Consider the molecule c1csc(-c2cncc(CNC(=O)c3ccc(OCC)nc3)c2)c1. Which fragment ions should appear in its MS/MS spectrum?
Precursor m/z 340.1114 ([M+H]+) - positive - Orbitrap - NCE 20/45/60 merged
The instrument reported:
Peak;mass;Abundance
1;95.013;55
2;122.023;540
3;147.026;42
4;150.055;137
5;173.029;45
6;174.037;244
7;189.048;30
8;191.064;210
9;294.070;31
10;312.080;324
11;340.111;999
